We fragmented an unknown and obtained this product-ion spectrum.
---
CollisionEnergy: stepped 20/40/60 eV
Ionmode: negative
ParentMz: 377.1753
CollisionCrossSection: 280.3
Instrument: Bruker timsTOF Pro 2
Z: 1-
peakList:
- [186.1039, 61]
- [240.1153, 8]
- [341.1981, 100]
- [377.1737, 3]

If [M+Cl]- is correct, the neutral compound is 377.1753 - 34.9694 = 342.2059 Da.
Of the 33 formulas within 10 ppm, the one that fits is C19H26N4O2 (+0.9 ppm, RDBE 9).
Assign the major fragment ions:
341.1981 C19H25N4O2-, loss of hydrogen chloride (ClH)
186.1039 C11H12N3-, loss of C8H14ClNO2
The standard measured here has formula C19H26N4O2 and structure Cc1cc(C)n(-c2cccc(NC(=O)CCNC(=O)C(C)(C)C)c2)n1.
